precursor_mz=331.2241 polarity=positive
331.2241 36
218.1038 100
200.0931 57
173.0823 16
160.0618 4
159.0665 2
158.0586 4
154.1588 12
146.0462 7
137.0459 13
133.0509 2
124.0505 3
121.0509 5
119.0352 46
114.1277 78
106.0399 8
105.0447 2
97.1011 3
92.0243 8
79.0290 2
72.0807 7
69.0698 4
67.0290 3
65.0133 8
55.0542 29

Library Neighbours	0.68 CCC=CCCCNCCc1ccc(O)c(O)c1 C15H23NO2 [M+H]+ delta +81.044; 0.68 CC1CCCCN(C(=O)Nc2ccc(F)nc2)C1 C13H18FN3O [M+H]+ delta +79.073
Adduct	[M+H]+
Candidate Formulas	C17H26N6O (0.0 ppm), C19H29F3O (-0.7 ppm), C9H28ClFN10 (-0.8 ppm), C14H27FN6O2 (-3.4 ppm); 10 CHNOPSFCl formulas within 5 ppm
Formula	C17H26N6O
Fragments	218.1038 C10H12N5O+; 200.0931 C10H10N5+; 154.1588 C10H20N+; 146.0462 C6H4N5+; 119.0352 C5H3N4+; 114.1277 C7H16N+; 72.0807 C4H10N+; 55.0542 C4H7+
Smiles	CC1CC(C)CN(C(C)(C)CNC(=O)c2ncnc3nc[nH]c23)C1
Instrument	Orbitrap ID-X, MSn scans merged into one pseudo-MS2
Collision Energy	NCE 20/30/40/60 merged
